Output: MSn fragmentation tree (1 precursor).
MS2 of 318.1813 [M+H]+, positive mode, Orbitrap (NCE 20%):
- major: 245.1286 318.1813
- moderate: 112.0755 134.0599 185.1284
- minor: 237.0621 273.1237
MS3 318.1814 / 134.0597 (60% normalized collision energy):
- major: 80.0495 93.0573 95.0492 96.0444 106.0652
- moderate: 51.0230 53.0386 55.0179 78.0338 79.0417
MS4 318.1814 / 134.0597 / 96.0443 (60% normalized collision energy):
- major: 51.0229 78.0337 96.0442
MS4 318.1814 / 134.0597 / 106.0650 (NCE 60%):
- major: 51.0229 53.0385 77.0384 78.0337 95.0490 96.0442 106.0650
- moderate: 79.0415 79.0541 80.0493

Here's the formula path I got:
C17H24N3O3+, minus C9H16N2O2 gives C8H8NO+, minus C3H2 gives C5H6NO+
C17H24N3O3+, minus C9H16N2O2 gives C8H8NO+, minus CO gives C7H8N+
Q: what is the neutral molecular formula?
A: C17H23N3O3
Q: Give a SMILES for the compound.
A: CN(C)C(=O)C1CC2OCCC2N1C(=O)CCc1cccnc1
